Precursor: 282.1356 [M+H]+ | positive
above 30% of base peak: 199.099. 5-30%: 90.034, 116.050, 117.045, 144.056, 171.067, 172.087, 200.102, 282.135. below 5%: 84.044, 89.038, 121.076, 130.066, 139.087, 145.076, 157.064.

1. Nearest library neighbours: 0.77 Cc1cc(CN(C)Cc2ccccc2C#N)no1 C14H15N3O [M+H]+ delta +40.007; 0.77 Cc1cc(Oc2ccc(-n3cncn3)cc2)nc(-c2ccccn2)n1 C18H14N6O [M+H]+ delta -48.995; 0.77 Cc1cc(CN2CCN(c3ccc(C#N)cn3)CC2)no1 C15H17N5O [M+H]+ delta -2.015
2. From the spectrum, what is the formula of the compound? C15H15N5O
3. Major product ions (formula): 144.056 C8H6N3+; 139.087 C7H11N2O+; 117.045 C7H5N2+; 90.034 C6H4N+
4. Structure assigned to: 2-ethyl-4-methyl-6-[4-(1H-1,2,4-triazol-1-yl)phenoxy]pyrimidine
5. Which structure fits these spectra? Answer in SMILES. CCc1nc(C)cc(Oc2ccc(-n3cncn3)cc2)n1
6. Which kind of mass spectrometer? Bruker timsTOF Pro 2
7. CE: 40 eV
8. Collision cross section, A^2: 172.5
